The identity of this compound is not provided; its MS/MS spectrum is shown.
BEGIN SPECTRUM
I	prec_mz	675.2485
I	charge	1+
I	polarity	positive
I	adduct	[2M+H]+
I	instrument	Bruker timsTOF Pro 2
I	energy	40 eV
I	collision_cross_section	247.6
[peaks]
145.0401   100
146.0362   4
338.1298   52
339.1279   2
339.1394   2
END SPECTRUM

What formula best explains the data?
C14H19N5O3S
Top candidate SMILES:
CN(C)S(=O)(=O)N1CCN(C(=O)c2ccc3[nH]cnc3c2)CC1
